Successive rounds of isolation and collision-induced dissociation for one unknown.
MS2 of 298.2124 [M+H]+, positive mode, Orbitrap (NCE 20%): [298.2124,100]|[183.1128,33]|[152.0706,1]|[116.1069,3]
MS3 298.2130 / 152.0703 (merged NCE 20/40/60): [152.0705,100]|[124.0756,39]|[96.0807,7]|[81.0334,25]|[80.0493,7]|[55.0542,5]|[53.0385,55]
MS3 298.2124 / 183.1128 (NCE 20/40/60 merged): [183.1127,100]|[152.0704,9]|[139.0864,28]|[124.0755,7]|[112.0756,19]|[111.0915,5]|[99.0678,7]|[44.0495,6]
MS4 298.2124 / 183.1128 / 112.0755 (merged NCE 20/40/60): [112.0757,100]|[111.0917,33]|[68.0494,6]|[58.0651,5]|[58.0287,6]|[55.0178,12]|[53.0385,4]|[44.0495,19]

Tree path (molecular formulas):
C15H28N3O3+, minus C7H18N2O gives C8H10NO2+
C15H28N3O3+, minus C6H13NO gives C9H15N2O2+, minus C3H5NO gives C6H10NO+
{"formula": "C15H27N3O3", "name": "N-[2-(3,3-dimethylmorpholin-4-yl)ethyl]-1-methyl-2-oxopiperidine-4-carboxamide", "smiles": "CC1(C)COCCN1CCNC(=O)C1CCN(C)C(=O)C1"}
